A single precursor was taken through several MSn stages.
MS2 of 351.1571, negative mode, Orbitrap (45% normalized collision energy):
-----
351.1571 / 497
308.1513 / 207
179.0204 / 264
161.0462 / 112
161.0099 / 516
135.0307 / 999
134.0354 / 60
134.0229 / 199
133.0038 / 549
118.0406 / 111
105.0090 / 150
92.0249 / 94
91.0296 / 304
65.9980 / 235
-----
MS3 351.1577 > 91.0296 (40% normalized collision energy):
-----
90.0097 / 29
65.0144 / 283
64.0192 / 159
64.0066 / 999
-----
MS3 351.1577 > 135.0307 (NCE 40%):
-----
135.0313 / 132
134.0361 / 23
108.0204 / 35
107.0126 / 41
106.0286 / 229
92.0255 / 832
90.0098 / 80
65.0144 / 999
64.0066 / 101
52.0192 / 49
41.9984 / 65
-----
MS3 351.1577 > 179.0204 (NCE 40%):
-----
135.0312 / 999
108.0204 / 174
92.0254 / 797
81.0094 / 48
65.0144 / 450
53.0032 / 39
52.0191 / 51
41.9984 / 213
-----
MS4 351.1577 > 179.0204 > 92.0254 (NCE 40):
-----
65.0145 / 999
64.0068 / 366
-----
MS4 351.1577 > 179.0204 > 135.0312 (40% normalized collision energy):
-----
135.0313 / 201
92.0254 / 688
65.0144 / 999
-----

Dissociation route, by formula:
C18H19N6O2- -(C13H16N4O2)-> C5H3N2-
C18H19N6O2- -(C13H16N2O)-> C5H3N4O-
Question: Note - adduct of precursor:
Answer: [M-H]-
Question: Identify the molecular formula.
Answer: C18H20N6O2
Question: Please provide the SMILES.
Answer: Cc1cccc(N2CCN(C(=O)c3[nH]nc4c(=O)[nH]cnc34)CC2)c1C
